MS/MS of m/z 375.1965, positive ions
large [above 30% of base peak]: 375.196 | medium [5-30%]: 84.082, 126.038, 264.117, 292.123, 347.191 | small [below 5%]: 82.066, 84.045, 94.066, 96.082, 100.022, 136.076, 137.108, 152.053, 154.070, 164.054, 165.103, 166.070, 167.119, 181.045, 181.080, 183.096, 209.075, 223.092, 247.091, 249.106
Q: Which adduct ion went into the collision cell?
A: [M+H]+
Q: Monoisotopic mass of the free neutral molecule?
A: 374.1889
Q: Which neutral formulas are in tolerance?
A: C19H32Cl2N2O (+0.1 ppm), C18H26N6OS (+0.9 ppm), C17H31ClN4OS (-4.0 ppm), C15H30N6OS2 (-8.1 ppm), C18H31O6P (+9.1 ppm); 70 CHNOPSFCl formulas within 10 ppm
Q: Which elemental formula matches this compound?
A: C18H26N6OS
Q: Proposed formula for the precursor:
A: C18H27N6OS+
Q: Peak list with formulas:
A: 292.123 C13H18N5OS+; 181.080 C9H13N2S+; 126.038 C6H8NS+; 84.082 C5H10N+; 82.066 C5H8N+
Q: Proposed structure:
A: Cc1csc(C2CCCN(C(=O)c3nnn(C4CCNCC4)c3C)C2)n1
Q: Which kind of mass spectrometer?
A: Bruker timsTOF Pro 2
Q: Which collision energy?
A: stepped 20/40/60 eV
Q: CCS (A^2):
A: 192.2
